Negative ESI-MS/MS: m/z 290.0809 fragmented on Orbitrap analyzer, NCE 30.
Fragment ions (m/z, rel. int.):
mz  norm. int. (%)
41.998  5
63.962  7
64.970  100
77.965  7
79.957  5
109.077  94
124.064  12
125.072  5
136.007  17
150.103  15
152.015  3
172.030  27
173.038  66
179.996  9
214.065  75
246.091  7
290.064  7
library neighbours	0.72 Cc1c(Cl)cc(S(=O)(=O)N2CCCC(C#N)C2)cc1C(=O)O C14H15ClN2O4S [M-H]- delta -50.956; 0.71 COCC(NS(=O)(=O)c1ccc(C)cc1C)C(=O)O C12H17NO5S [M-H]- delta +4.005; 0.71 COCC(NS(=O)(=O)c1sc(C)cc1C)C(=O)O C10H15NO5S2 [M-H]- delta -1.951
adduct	[M-H]-
candidate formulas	C9H19ClFNO6 (-1.1 ppm), C11H18FN3OS2 (+2.2 ppm), C10H17N3O5S (-2.5 ppm), C12H18ClNO5 (+2.8 ppm); 23 CHNOPSFCl formulas within 5 ppm
formula	C10H17N3O5S
fragments	214.065 C8H12N3O2S-; 173.038 C6H9N2O2S-; 172.030 C6H8N2O2S-; 109.077 C6H9N2-; 64.970 HO2S-
smiles	COCC(NS(=O)(=O)c1cnc(C(C)C)[nH]1)C(=O)O
